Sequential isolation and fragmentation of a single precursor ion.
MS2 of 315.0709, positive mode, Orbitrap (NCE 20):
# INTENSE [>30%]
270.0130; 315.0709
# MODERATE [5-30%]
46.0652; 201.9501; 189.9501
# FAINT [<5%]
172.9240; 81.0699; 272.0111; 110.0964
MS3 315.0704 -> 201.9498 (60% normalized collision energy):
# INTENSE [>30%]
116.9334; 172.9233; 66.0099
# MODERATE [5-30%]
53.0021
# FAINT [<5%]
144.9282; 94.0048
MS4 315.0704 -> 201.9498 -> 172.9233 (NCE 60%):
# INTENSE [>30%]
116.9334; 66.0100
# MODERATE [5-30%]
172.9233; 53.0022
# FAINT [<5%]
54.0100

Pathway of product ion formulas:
C13H20BrN2O2+ -(C7H15N)-> C6H5BrNO2+ -(CH3N)-> C5H2BrO2+
Which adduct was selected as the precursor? [M+H]+. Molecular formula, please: C13H19BrN2O2. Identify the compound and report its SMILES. CN(C)C1(CNC(=O)c2ccc(Br)o2)CCCC1.
